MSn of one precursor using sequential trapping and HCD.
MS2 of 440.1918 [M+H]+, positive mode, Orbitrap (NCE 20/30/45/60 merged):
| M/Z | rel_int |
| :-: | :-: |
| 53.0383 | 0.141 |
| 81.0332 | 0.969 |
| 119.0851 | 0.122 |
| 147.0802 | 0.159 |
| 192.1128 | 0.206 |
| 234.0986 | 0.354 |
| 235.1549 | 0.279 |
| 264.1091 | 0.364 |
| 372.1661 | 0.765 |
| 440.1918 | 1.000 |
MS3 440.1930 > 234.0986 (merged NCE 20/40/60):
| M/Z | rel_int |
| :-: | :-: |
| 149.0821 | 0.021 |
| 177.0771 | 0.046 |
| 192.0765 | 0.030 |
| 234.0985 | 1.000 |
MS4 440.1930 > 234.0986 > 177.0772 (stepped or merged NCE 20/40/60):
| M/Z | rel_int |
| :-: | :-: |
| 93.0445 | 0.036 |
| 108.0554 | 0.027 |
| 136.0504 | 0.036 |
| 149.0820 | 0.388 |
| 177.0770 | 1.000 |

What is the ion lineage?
C22H26N5O5+ -(C12H14O3)-> C10H12N5O2+ -(C2H3NO)-> C8H9N4O+
Formula: C22H25N5O5
Smiles: c1(OCC(O)Cn2c(NCc3ccco3)nc3c2c(=O)n(C)c(=O)n3C)ccccc1C
